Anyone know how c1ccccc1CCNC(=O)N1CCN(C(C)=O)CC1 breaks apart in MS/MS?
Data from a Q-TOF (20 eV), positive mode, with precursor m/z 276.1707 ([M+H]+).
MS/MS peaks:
strong:
87.0918 129.1026
medium:
86.0605 112.0755 113.0714 155.0811
Ion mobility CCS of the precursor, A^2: 163.2
